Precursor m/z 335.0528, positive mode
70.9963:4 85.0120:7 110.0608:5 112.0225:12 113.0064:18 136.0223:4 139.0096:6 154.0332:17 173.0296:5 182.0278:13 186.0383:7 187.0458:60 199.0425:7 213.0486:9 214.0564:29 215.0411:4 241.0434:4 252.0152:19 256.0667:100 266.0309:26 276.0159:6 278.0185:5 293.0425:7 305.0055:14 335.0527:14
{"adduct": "[M+H]+", "formula": "C15H14N2O3S2", "smiles": "c1sc(-c2ccc(S(C)(=O)=O)cc2)nc1-c1c(C)noc1C", "instrument": "Bruker timsTOF Pro 2", "collision_energy": "40 eV", "ccs": "184.1"}
